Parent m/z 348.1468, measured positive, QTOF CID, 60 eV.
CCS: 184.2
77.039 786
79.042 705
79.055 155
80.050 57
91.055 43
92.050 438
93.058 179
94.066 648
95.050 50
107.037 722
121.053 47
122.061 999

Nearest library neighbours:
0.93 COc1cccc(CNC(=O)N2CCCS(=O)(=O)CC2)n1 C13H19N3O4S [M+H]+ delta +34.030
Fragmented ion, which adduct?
[M+H]+
Anyone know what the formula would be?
C19H17N5O2
Compute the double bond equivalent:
14
Name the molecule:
5-[(6-methoxypyridin-2-yl)methyl]-1-(2-methylphenyl)-1H,4H,5H-pyrazolo[3,4-d]pyrimidin-4-one
Annotation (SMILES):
COc1cccc(Cn2cnc3c(cnn3-c3ccccc3C)c2=O)n1
